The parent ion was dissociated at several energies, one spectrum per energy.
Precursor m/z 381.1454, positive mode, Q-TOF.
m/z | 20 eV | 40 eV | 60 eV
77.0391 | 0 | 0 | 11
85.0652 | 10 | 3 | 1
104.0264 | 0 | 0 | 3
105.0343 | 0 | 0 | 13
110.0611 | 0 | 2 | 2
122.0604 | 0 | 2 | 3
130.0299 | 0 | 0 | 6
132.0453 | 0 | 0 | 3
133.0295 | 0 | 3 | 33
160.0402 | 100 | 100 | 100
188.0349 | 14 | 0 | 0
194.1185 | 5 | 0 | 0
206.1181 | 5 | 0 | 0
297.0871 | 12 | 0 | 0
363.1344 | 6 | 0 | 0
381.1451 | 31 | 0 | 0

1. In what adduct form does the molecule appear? [M+H]+
2. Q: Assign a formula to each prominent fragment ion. 297.0871 C16H13N2O4+; 188.0349 C10H6NO3+; 160.0402 C9H6NO2+; 133.0295 C8H5O2+; 105.0343 C7H5O+; 77.0391 C6H5+
3. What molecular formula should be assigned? C21H20N2O5
4. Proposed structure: O=C(CN1C(=O)c2ccccc2C1=O)Nc1cccc(OCC2CCCO2)c1
